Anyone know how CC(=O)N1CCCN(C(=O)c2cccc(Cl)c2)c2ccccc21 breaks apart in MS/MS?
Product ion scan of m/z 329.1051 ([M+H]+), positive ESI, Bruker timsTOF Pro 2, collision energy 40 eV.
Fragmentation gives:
111.0000;30(C6H4Cl+)  138.9952;100(C7H4ClO+)  147.0922;3(C9H11N2+)
148.0999;8(C9H12N2+)
Collision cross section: 173.1
